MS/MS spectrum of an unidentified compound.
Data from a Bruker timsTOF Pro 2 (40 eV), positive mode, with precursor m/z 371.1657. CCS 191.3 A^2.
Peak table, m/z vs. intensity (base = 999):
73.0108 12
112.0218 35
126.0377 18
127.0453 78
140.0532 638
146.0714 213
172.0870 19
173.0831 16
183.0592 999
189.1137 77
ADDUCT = [M+H]+
FORMULA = C18H22N6OS
SMILES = Cc1cnc(C(C)CNC(=O)N2CCN(c3ncccc3C#N)CC2)s1
NAME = 4-(3-cyanopyridin-2-yl)-N-[2-(5-methyl-1,3-thiazol-2-yl)propyl]piperazine-1-carboxamide
